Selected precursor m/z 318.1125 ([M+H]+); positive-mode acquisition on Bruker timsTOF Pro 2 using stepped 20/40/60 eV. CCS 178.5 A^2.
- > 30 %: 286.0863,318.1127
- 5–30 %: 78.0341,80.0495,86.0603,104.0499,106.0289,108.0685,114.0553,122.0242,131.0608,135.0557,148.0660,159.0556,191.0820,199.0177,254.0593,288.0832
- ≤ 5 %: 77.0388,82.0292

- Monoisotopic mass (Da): 317.1045
- formula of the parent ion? C12H20N3O5S+
- For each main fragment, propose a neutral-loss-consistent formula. 286.0863 C11H16N3O4S+, 254.0593 C10H12N3O3S+, 199.0177 C7H7N2O3S+, 191.0820 C10H11N2O2+, 159.0556 C9H7N2O+, 131.0608 C8H7N2+, 114.0553 C5H8NO2+, 86.0603 C4H8NO+
- Fragment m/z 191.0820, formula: C10H11N2O2+
- Which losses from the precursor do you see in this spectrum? CH4O (methanol) to 286.0863
- Formula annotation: C12H19N3O5S
- Sum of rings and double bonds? 5
- What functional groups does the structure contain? amide; methoxy; sulfonamide; pyridine
- Tentative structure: CNS(=O)(=O)c1ccc(C(=O)NC(C)C(OC)OC)cn1
